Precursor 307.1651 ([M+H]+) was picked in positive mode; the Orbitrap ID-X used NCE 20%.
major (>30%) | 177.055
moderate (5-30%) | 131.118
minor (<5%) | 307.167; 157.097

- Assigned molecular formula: C16H22N2O4
- Characteristic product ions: 177.055 = feruloyl acylium
- Can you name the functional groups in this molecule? amide; phenol; methoxy; benzene ring
- Elucidated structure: COc1cc(C=CC(=O)NCCCCNC(C)=O)ccc1O
